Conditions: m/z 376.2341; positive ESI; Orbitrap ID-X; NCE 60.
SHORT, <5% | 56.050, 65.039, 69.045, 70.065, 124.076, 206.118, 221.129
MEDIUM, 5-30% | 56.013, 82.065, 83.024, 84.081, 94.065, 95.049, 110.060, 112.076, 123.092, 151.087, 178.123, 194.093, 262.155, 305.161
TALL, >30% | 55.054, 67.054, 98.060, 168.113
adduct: [M+H]+
neutral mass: 375.2270
formula: C19H29N5O3
fragments: 262.155 C14H20N3O2+; 194.093 C9H12N3O2+; 168.113 C8H14N3O+; 110.060 C6H8NO+; 98.060 C5H8NO+; 83.024 C3H3N2O+; 67.054 C5H7+; 55.054 C4H7+
diagnostic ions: 84.081 = tetrahydropyridinium (piperidine type)
groups: amide; urea; piperidine; pyrrolidine
smiles: Cc1noc(C2CCN(C(=O)C3CCN(C(=O)N4CCCC4)CC3)CC2)n1
